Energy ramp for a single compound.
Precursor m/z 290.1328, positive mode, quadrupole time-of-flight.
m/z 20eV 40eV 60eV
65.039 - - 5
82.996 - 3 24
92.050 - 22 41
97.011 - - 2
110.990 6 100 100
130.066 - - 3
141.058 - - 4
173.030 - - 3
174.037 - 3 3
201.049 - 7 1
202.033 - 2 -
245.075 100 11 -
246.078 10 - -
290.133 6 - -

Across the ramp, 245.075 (C13H13N2OS+) is the base peak at the low end and 110.990 (C5H3OS+) at the high end.
Adduct: [M+H]+
Fragments: 245.075 C13H13N2OS+, 110.990 C5H3OS+, 92.050 C6H6N+, 82.996 C4H3S+
Formula: C15H19N3OS
Smiles: CN(C)CCN(Cc1ccccn1)C(=O)c1ccsc1
